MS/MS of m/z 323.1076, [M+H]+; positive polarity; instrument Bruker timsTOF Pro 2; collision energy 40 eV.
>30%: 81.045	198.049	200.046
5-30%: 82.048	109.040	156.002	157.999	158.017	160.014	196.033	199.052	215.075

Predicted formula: C15H16ClFN4O. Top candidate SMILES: O=C(Cc1ccn[nH]1)NC1CCN(c2ccc(F)c(Cl)c2)C1. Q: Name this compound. N-[1-(3-chloro-4-fluorophenyl)pyrrolidin-3-yl]-2-(1H-pyrazol-5-yl)acetamide.
